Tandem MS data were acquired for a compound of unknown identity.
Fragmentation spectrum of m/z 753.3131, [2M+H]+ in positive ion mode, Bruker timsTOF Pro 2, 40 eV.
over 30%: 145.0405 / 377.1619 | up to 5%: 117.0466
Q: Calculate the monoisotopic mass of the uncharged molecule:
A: 376.1535
Q: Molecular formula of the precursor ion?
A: C42H41N8O6+
Q: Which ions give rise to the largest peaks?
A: 377.1619 C21H21N4O3+; 145.0405 C8H5N2O+
Q: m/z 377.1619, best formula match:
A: C21H21N4O3+
Q: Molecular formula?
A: C21H20N4O3
Q: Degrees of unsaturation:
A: 14
Q: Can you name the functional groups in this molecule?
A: amide, lactam, benzene ring, morpholine, pyrazole
Q: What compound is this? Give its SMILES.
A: O=C1COCC(CC2CN(C(=O)c3ccc4[nH]ncc4c3)c3ccccc32)N1
